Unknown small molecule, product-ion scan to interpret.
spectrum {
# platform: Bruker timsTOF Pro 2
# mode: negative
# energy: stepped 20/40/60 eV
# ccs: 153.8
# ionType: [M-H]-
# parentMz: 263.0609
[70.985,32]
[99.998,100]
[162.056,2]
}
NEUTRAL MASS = 264.0681
PRECURSOR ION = C11H11N4O2S-
FORMULA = C11H12N4O2S
GROUPS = phenol; urea; benzene ring
SMILES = O=C(NCCc1cccc(O)c1)Nc1cnns1
NAME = 1-[2-(3-hydroxyphenyl)ethyl]-3-(1,2,3-thiadiazol-5-yl)urea
